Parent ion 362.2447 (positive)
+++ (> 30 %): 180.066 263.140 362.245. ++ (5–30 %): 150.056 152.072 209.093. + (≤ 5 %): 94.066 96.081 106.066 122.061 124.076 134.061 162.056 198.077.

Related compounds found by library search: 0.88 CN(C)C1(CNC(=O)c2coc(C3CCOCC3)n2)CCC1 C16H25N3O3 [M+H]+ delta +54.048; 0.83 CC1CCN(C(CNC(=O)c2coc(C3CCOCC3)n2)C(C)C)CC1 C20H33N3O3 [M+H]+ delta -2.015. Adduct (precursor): [M+H]+. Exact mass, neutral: 361.2365. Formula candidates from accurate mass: C20H31N3O3 (+2.4 ppm), C13H28FN9O2 (+6.7 ppm), C17H32F5NO (-8.3 ppm); 21 CHNOPSFCl formulas within 10 ppm. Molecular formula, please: C20H31N3O3. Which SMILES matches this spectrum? CC1CCC(C)N1C1CCCN(C(=O)c2coc(C3CCOCC3)n2)C1. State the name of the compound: 3-(2,5-dimethylpyrrolidin-1-yl)-1-[2-(oxan-4-yl)-1,3-oxazole-4-carbonyl]piperidine. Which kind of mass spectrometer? Bruker timsTOF Pro 2. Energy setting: 20/40/60 eV combined. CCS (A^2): 192.3.
